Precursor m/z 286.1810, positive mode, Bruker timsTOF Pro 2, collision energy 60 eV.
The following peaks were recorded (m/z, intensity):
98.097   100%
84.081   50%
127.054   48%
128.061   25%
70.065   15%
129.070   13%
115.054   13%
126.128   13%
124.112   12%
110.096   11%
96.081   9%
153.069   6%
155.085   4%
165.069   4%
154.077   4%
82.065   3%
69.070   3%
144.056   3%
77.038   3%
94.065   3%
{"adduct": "[M+H]+", "formula": "C18H23NO2", "smiles": "C(O)(COc1ccc2ccccc2c1)CN1CCCCC1", "name": "1-(naphthalen-2-yloxy)-3-(piperidin-1-yl)propan-2-ol"}
